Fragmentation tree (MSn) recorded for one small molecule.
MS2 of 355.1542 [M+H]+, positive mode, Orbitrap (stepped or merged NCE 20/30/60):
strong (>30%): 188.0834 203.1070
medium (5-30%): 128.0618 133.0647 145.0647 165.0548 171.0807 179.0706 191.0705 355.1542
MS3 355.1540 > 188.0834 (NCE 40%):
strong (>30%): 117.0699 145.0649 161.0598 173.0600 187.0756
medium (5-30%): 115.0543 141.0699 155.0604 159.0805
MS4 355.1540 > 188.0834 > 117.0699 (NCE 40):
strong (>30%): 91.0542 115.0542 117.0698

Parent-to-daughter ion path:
C21H23O5+ -(C9H11O3)-> C12H12O2+ -(C3H3O2)-> C9H9+
1. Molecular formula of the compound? C21H22O5
2. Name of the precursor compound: 4-methoxy-6-[7-methoxy-3-methyl-5-[(E)-prop-1-enyl]-2,3-dihydro-1-benzofuran-2-yl]-1,3-benzodioxole
3. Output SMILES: CC=Cc1cc(OC)c2c(c1)C(C)C(c1cc(OC)c3c(c1)OCO3)O2
